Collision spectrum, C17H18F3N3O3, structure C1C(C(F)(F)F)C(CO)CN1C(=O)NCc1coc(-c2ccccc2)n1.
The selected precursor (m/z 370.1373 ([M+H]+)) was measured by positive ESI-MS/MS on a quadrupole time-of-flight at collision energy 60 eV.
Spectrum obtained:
TALL [> 30 %]: 103.055
MEDIUM [5–30 %]: 77.039 [C6H5+] / 130.066 [C6H9FNO+] / 152.069 [C6H9F3N+] / 170.079 [C6H11F3NO+]
SHORT [≤ 5 %]: 77.020 [C3H3F2+] / 90.999 / 105.034 / 123.042 [C5H6F3+] / 132.062 [C6H8F2N+]
Collision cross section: 183.8
